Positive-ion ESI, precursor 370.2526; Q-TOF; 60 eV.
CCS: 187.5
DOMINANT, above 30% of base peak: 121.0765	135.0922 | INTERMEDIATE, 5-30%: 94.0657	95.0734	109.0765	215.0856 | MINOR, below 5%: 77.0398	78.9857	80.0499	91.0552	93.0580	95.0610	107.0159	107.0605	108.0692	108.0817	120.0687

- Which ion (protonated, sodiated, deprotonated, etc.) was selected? [M+H]+
- What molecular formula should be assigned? C19H35N3O2S
- Canonical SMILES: Cc1nn(CCS(C)(=O)=O)c(C)c1CN1CCCC(C(C)(C)C)CC1
